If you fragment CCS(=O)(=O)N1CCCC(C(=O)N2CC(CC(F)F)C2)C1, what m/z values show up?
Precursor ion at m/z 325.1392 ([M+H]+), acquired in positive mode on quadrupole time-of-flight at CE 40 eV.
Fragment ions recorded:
68.050  2
82.066  6
83.073  8
84.081  100
85.045  2
102.072  3
105.052  2
112.113  10
122.027  38
122.078  52
148.043  4
176.074  80
Collision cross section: 170.6
